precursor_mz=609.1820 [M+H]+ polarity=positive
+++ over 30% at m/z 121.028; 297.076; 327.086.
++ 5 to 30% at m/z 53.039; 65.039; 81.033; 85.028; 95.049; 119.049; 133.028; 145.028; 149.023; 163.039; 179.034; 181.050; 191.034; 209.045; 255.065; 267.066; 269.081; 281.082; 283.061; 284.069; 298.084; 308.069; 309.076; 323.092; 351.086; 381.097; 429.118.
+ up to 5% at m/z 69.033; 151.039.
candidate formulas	C28H32O15 (+1.0 ppm), C33H31ClF6S (+1.3 ppm), C33H25F5N2O4 (+2.1 ppm), C30H32N4O6S2 (-2.6 ppm), C27H33N2O12P (-3.9 ppm); 474 CHNOPSFCl formulas within 5 ppm
formula	C28H32O15
rdbe	13
class	Flavonoid glycosides
np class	Shikimates and Phenylpropanoids; Flavonoids; Flavones
smiles	C1(OC2OC(CO)C(O)C(O)C2O)C(c2c(OC)cc3oc(-c4ccc(O)cc4)cc(=O)c3c2O)OC(CO)C(O)C1O
name	Spinosin
reported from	Ziziphus jujuba, Ziziphus spina-christi
instrument	Orbitrap ID-X, MSn scans merged into one pseudo-MS2
collision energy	merged NCE 20/30/40/60
